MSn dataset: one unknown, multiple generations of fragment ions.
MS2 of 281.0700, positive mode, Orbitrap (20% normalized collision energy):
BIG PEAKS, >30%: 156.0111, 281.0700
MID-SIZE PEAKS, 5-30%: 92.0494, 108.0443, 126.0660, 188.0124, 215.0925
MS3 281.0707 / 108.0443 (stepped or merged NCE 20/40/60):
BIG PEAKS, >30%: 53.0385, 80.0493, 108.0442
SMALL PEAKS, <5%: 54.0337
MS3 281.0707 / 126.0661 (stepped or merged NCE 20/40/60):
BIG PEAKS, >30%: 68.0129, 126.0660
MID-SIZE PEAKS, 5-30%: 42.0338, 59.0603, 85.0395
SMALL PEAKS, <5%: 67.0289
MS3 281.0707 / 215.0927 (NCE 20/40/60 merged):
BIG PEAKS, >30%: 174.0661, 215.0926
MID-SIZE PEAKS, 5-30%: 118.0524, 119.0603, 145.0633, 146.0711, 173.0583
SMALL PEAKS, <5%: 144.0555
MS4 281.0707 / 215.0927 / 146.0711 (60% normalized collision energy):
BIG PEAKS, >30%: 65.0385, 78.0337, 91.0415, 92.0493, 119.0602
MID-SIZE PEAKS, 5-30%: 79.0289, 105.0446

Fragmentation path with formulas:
C11H13N4O3S+, minus C6H5NO2S gives C5H8N3O+
Adduct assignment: [M+H]+
Assigned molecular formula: C11H12N4O3S
Class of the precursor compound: Benzene and substituted derivatives / Benzenesulfonamides
Candidate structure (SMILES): COc1cc(NS(=O)(=O)c2ccc(N)cc2)ncn1
Name: sulfamonomethoxine
